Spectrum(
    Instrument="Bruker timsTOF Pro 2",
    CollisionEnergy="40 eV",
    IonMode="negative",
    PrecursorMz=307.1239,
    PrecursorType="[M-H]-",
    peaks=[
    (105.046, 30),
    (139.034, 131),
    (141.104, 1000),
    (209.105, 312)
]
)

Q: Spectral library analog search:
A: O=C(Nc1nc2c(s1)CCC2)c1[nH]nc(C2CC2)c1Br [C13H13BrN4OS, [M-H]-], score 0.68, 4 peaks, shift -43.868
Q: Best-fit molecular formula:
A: C14H20N4O2S
Q: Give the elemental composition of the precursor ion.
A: C14H19N4O2S-
Q: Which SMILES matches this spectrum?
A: NC(=O)CC1CCN(C(=O)Nc2nc(C3CC3)cs2)CC1
